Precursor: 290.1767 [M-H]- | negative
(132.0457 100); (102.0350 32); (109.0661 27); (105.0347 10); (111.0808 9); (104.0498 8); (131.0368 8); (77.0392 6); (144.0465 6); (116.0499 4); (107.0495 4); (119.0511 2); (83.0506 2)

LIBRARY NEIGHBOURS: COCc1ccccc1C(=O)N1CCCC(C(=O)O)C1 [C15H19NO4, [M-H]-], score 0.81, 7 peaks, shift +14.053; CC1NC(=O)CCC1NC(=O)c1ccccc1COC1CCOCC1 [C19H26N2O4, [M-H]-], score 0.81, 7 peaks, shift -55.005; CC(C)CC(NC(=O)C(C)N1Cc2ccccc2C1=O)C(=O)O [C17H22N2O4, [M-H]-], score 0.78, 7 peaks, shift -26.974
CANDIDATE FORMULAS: C17H25NO3 (+1.8 ppm), C14H26FNO4 (-2.1 ppm), C15H22FN5 (-6.7 ppm); 9 CHNOPSFCl formulas within 10 ppm
FORMULA: C17H25NO3
PRECURSOR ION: C17H24NO3-
FRAGMENTS: 132.0457 C8H6NO-, 109.0661 C7H9O-, 102.0350 C7H4N-
NAME: N-[(2-hydroxy-1-methylcyclohexyl)methyl]-2-(methoxymethyl)benzamide
SMILES: C1CCC(O)C(C)(CNC(=O)c2ccccc2COC)C1
INSTRUMENT: Bruker timsTOF Pro 2
COLLISION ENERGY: 60 eV
CCS: 173.9
